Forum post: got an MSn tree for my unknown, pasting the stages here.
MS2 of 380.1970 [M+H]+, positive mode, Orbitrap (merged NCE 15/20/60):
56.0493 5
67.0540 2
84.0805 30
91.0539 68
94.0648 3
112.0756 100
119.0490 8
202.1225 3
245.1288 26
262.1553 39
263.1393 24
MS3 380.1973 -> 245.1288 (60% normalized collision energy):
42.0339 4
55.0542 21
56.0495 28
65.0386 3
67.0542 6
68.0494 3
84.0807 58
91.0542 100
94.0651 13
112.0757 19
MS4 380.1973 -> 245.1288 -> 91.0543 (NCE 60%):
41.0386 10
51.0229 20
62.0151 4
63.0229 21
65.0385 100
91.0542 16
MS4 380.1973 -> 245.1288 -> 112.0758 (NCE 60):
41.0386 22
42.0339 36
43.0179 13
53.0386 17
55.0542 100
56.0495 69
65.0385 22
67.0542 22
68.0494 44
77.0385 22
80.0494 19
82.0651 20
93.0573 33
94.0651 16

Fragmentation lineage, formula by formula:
C22H26N3O3+ -(C8H9NO)-> C14H17N2O2+ -(C7H10N2O2)-> C7H7+
C22H26N3O3+ -(C8H9NO)-> C14H17N2O2+ -(C8H7NO)-> C6H10NO+
1. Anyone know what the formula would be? C22H25N3O3
2. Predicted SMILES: O=C(NCc1ccccc1)C1CCN(C(=O)NC2COc3ccccc32)CC1
